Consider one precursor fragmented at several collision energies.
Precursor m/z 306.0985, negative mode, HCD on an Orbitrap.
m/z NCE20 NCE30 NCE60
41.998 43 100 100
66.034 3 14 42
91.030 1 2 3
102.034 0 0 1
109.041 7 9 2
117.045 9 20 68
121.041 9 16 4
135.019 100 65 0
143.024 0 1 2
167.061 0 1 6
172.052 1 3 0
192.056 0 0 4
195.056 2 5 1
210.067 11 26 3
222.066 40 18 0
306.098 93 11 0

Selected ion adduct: [M-H]-
Which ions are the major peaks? 222.066 C13H8N3O-, 210.067 C12H8N3O-, 121.041 C6H5N2O-, 117.045 C7H5N2-, 66.034 C4H4N-, 41.998 CNO-
Which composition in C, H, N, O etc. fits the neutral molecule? C16H13N5O2
Tentative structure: C(#N)c1cccc(NC(=O)c2cccn2Cc2noc(C)n2)c1
